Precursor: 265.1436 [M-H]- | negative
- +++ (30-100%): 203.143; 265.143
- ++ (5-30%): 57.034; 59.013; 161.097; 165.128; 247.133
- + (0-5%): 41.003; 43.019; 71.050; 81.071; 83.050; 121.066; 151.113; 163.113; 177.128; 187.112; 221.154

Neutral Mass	266.1518
Candidate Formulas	C16H23FS (+1.6 ppm), C8H19FN6O3 (+2.3 ppm), C15H22O4 (-3.5 ppm); 6 CHNOPSFCl formulas within 5 ppm
Formula	C15H22O4
Np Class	Terpenoids > Sesquiterpenoids
Smiles	C=C(C(=O)O)C1CCC2(C)CCC(O)C2(C(C)=O)C1
Name	Cyperanic acid
Instrument	Orbitrap ID-X, MSn scans merged into one pseudo-MS2
Collision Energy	NCE 20/40/45/60 merged
